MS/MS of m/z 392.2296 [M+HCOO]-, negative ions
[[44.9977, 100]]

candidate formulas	C13H30ClN9 (+0.4 ppm), C13H29F4N5O (+1.7 ppm), C17H33NO6 (+1.8 ppm), C18H29N5O2 (-2.1 ppm), C16H28F3N5 (+4.9 ppm); 6 CHNOPSFCl formulas within 5 ppm
formula	C18H29N5O2
precursor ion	C19H30N5O4-
rdbe	7
smiles	CN(Cc1nnc2n1CCN(C)C2=O)C(=O)CC1CCC(C)(C)CC1
instrument	Orbitrap ID-X
collision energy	NCE 15/20/60 merged
